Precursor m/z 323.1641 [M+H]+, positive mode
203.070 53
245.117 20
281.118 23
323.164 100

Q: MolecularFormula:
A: C21H22O3
Q: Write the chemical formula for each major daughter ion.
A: 281.118 C18H17O3+; 245.117 C15H17O3+; 203.070 C12H11O3+
Q: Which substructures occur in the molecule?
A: benzene ring
Q: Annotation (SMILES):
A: Cc1c(Cc2ccccc2)c(=O)oc2c(C)c(OC(C)C)ccc12
Q: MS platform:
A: Orbitrap ID-X
Q: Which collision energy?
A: NCE 20
